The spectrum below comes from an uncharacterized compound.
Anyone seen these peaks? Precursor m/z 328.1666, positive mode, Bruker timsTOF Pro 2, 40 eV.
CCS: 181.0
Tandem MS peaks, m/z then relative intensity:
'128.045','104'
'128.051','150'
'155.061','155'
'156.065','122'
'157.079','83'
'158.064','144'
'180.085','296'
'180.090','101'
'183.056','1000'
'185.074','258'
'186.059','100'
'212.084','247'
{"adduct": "[M+H]+", "fragments": "212.084 C12H10N3O+, 183.056 C11H7N2O+, 156.065 C7H10NO3+, 155.061 C10H7N2+", "formula": "C18H21N3O3", "name": "2-ethyl-2-{[(4-phenylpyrimidin-5-yl)formamido]methyl}butanoic acid", "smiles": "CCC(CC)(CNC(=O)c1cncnc1-c1ccccc1)C(=O)O"}
